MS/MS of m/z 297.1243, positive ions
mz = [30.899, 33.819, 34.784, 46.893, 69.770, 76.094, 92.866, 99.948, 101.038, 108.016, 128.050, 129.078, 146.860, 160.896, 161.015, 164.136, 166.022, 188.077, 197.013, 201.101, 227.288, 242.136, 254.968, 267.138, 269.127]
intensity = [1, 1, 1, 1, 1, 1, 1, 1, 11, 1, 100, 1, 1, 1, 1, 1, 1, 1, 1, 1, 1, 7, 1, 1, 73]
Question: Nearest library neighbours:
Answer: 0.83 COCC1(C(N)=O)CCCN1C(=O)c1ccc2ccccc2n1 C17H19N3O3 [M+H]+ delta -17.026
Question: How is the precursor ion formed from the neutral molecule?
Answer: [M+H-NH3]+
Question: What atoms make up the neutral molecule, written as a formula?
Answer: C17H19N3O3
Question: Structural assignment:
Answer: COCC1(C(N)=O)CCCN1C(=O)c1nccc2ccccc12
Question: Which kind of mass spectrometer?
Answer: Bruker timsTOF Pro 2
Question: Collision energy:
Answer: stepped 20/40/60 eV
Question: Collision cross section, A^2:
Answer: 157.8
